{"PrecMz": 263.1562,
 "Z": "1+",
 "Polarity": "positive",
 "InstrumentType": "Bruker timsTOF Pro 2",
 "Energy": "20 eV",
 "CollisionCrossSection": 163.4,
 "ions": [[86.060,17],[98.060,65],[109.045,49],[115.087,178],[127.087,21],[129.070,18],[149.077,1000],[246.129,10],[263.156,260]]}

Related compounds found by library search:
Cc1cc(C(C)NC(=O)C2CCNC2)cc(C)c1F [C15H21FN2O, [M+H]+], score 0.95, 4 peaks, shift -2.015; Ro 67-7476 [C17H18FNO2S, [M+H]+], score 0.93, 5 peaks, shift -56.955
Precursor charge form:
[M+H]+
Q: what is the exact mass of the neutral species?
262.1481
Which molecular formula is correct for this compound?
C15H19FN2O
Molecular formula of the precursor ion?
C15H20FN2O+
Structure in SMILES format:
NC(=O)C1CCN(CC2CC2c2ccc(F)cc2)C1
